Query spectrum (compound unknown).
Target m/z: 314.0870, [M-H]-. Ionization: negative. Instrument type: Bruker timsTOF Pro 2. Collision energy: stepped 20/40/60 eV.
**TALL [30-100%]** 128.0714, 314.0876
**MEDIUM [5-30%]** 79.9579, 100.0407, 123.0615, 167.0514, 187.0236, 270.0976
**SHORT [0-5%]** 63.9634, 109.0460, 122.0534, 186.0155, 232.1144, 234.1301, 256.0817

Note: [M-H]- assumed; M = 314.0870 + 1.0073 = 315.0943 Da.
45 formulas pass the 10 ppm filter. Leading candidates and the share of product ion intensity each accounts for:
C14H18FNO4S +0.7 ppm, 100%
C8H19FN5O3PS +4.0 ppm, 100%
C17H17NO3S +4.3 ppm, 93%
Fragment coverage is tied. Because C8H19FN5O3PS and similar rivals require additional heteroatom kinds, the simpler C14H18FNO4S is chosen (+0.7 ppm; RDBE 6).
Assigned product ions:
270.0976 C13H17FNO2S-, loss of carbon dioxide (CO2)
187.0236 C8H8FO2S-, loss of C6H9NO2
186.0155 C8H7FO2S-, loss of C6H10NO2
128.0714 C6H10NO2-, loss of C8H7FO2S
123.0615 C8H8F-, loss of C6H9NO4S
100.0407 C4H6NO2-, loss of C10H11FO2S
79.9579 O3S-, loss of C14H17FNO
Fragments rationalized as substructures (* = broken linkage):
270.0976 *CN(C1CCC1)S(=O)(=O)Cc1ccc(C)c(F)c1
187.0236 *S(=O)(=O)Cc1ccc(C)c(F)c1
186.0155 *S(=O)(=O)Cc1ccc(C)c(F)c1
128.0714 *N(CC(=O)O)C1CCC1
Formula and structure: C14H18FNO4S; Cc1ccc(CS(=O)(=O)N(CC(=O)O)C2CCC2)cc1F
